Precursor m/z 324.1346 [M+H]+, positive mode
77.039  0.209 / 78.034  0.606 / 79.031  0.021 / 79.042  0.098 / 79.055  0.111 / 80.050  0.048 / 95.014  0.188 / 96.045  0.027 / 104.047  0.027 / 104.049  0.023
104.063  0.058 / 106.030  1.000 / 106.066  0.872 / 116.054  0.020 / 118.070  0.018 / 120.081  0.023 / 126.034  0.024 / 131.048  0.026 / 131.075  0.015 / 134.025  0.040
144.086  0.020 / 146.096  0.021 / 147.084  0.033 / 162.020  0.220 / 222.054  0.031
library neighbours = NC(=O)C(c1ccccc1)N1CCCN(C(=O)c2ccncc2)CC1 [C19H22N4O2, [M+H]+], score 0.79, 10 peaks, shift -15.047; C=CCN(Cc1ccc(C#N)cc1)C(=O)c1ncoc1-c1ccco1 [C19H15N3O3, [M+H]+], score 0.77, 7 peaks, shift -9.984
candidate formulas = C18H17N3O3 (+1.0 ppm), C13H20F3N3OS (-1.8 ppm), C13H26ClN3S2 (+5.1 ppm), C12H19F2N3O5 (-6.0 ppm), C15H21N3O3S (-9.4 ppm); 44 CHNOPSFCl formulas within 10 ppm
formula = C18H17N3O3
precursor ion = C18H18N3O3+
fragments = 106.066 C7H8N+, 106.030 C6H4NO+, 78.034 C5H4N+
smiles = CC(c1cccnc1)N(C(=O)c1ncoc1-c1ccco1)C1CC1
instrument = Bruker timsTOF Pro 2
collision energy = 60 eV
ccs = 175.3
